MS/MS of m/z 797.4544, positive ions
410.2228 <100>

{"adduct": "[2M+Na]+", "formula": "C22H30FN3O2", "rdbe": "9", "instrument": "Bruker timsTOF Pro 2", "collision_energy": "40 eV", "ccs": "277.4"}
